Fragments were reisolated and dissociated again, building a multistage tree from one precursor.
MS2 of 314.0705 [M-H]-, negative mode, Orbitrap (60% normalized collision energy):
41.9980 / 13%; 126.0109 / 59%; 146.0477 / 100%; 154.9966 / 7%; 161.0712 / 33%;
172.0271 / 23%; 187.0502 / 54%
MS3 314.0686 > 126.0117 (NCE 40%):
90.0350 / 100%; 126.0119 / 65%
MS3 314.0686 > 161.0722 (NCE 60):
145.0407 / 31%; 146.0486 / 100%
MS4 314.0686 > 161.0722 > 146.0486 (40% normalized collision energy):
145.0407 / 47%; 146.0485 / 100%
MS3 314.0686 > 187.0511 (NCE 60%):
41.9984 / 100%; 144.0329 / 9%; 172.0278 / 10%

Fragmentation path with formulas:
C16H13ClN3O2- -(C10H8N2O2)-> C6H5ClN-
C16H13ClN3O2- -(C7H4ClNO)-> C9H9N2O- -(CH3)-> C8H6N2O-
C16H13ClN3O2- -(C6H6ClN)-> C10H7N2O2-
- What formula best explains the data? C16H14ClN3O2
- Report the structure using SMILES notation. CN1C(=O)Cc2cc(NC(=O)Nc3cccc(Cl)c3)ccc21
